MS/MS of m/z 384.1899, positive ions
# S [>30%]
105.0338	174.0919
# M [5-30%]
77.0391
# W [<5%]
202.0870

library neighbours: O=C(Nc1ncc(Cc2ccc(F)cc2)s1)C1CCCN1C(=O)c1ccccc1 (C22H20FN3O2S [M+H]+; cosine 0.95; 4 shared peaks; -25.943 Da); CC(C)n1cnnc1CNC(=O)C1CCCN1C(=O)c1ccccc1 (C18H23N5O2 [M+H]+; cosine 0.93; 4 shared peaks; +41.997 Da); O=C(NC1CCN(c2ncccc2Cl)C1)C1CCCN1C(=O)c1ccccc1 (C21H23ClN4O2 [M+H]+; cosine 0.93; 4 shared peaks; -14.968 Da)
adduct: [M+H]+
neutral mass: 383.1821
formula: C19H24F3N3O2
smiles: O=C(C1CCCN1C(=O)c1ccccc1)N1CCCN(CC(F)(F)F)CC1
instrument: Bruker timsTOF Pro 2
collision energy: 40 eV
ccs: 181.4
